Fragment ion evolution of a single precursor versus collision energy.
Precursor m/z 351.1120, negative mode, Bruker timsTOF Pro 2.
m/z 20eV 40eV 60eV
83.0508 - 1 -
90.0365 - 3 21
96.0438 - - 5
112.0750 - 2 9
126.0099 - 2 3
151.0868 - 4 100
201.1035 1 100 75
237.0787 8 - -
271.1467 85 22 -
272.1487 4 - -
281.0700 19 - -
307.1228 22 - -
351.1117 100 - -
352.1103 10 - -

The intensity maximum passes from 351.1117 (C17H20ClN2O4-) at low energy to 151.0868 (C8H11N2O-) at high energy.
1. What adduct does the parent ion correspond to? [M-H]-
2. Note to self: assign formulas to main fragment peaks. 307.1228 C16H20ClN2O2-, 281.0700 C13H14ClN2O3-, 271.1467 C16H19N2O2-, 201.1035 C12H13N2O-, 151.0868 C8H11N2O-, 90.0365 C6H4N-
3. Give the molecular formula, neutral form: C17H21ClN2O4
4. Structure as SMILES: CCCC(=O)N1CCCC(C(=O)Nc2ccc(Cl)c(C(=O)O)c2)C1
